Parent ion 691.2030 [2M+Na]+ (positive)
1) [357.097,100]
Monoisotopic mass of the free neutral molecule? 334.1066. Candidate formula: C18H14N4O3. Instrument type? Bruker timsTOF Pro 2. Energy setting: 20 eV. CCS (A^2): 247.2.
